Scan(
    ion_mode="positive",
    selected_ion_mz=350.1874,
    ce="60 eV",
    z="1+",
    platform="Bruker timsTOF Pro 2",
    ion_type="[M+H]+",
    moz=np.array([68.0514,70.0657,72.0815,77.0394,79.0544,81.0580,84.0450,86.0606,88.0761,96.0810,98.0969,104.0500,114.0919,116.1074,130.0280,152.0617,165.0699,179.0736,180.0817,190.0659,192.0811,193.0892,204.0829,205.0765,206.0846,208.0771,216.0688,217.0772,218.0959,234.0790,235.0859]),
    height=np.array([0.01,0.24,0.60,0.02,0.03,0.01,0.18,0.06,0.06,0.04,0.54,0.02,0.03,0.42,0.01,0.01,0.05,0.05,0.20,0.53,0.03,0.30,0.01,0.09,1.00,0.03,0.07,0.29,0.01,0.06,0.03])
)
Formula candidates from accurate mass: C21H23N3O2 (+3.1 ppm), C13H27N5O4S (+5.0 ppm), C11H27N9S2 (-8.5 ppm); 38 CHNOPSFCl formulas within 10 ppm
Best-fit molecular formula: C21H23N3O2
Compound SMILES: CC1CN(C(=O)Nc2c(-c3ccccc3)[nH]c3ccccc23)CCCO1
